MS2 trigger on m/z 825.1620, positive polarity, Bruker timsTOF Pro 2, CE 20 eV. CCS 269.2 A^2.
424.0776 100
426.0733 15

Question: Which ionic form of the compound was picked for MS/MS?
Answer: [2M+Na]+
Question: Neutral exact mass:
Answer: 401.0868
Question: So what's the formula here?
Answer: C19H19N3O3S2
